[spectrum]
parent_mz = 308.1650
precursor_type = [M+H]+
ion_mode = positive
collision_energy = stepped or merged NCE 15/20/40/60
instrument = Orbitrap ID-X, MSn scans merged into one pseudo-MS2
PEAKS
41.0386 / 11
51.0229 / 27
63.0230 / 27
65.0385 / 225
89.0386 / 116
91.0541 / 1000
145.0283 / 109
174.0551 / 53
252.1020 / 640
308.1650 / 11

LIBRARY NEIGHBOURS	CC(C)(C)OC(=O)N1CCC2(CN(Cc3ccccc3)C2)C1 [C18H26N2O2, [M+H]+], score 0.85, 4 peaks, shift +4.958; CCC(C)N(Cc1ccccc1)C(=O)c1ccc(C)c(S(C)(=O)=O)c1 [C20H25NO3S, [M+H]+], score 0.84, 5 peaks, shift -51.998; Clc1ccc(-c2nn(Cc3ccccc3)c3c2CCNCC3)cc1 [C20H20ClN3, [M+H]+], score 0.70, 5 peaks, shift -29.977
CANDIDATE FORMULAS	C20H21NO2 (+1.6 ppm), C17H22FNO3 (-2.1 ppm), C12H22F5NO2 (+2.1 ppm); 13 CHNOPSFCl formulas within 5 ppm
FORMULA	C20H21NO2
PRECURSOR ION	C20H22NO2+
FRAGMENTS	252.1020 C16H14NO2+; 91.0541 C7H7+; 65.0385 C5H5+
DIAGNOSTIC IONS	91.0541 = benzyl/tropylium
SMILES	c12ccccc1oc(C(=O)N(Cc1ccccc1)C(C)(C)C)c2
